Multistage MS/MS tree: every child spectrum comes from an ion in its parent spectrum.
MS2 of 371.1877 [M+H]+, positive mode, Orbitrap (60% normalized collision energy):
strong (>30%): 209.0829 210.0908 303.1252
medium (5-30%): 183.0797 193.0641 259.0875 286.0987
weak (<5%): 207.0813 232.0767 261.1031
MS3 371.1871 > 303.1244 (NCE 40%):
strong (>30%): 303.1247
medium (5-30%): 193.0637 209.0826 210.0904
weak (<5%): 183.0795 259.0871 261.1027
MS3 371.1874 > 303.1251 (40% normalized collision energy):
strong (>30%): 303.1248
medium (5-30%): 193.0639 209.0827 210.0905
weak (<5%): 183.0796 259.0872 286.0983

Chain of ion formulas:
C23H23N4O+ -(C5H8)-> C18H15N4O+
C23H23N4O+ -(C5H8)-> C18H15N4O+
Question: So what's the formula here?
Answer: C23H22N4O
Question: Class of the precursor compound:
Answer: Benzene and substituted derivatives / Diphenylethers
Question: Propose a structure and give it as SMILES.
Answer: Nc1ncnc2c1c(-c1ccc(Oc3ccccc3)cc1)cn2C1CCCC1
